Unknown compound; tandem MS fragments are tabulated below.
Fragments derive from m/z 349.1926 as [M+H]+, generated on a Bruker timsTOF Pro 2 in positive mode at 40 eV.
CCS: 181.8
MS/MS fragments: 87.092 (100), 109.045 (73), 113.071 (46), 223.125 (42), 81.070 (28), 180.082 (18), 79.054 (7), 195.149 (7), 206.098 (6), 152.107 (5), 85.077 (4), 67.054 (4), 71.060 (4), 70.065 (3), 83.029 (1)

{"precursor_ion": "C19H26FN2O3+", "fragments": "113.071 C5H9N2O+; 109.045 C7H6F+; 87.092 C4H11N2+", "formula": "C19H25FN2O3", "rdbe": "8", "groups": "amide; alcohol; benzene ring; piperazine; aryl fluoride", "smiles": "O=C(Cc1cccc(F)c1)N1CCN(C(=O)CC2(O)CCCC2)CC1", "name": "1-{4-[2-(3-fluorophenyl)acetyl]piperazin-1-yl}-2-(1-hydroxycyclopentyl)ethan-1-one"}
